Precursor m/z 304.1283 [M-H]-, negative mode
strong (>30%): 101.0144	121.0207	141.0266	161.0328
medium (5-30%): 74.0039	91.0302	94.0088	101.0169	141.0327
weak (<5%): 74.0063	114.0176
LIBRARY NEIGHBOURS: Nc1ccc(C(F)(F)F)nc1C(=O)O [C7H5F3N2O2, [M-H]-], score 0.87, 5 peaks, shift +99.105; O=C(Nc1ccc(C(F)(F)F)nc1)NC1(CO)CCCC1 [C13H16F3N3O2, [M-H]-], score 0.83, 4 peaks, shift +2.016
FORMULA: C13H18F3N3O2
SMILES: CC(C)(C)C(CO)NC(=O)Nc1ccc(C(F)(F)F)nc1
INSTRUMENT: Bruker timsTOF Pro 2
COLLISION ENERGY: 60 eV
CCS: 170.7
